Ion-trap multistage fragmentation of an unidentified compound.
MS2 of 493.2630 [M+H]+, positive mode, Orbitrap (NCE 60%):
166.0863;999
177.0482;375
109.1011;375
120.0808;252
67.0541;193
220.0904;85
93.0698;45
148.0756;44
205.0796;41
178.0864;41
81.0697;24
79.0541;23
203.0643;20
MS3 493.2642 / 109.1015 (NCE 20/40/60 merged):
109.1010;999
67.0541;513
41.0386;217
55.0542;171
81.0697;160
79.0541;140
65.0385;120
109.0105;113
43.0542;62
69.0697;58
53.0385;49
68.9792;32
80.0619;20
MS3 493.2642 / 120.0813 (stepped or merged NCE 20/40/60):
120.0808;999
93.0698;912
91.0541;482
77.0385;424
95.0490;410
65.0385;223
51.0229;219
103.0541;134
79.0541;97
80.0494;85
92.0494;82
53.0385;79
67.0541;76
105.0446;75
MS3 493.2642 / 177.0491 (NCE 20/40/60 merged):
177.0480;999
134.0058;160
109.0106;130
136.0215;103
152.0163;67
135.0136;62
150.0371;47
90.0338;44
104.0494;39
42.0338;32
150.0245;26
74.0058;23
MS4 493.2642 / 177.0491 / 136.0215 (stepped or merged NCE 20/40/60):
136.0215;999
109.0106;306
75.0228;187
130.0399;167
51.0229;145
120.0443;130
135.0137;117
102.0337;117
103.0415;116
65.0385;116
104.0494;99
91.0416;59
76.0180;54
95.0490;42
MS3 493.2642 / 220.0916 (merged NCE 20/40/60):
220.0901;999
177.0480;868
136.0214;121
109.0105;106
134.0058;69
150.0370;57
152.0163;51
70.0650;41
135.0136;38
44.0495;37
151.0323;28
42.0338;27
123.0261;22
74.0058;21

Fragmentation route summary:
C28H37N4O2S+, minus C20H24N4O2S gives C8H13+
C28H37N4O2S+, minus C20H27N3O2S gives C8H10N+
C28H37N4O2S+, minus C19H28N2O2 gives C9H9N2S+, minus C2H3N gives C7H6NS+
Give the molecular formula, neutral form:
C28H36N4O2S
Please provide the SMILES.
O=C1C2C3CCC(C3)C2C(=O)N1CC1CCCCC1CN1CCN(c2nsc3ccccc23)CC1
Compound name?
Lurasidone
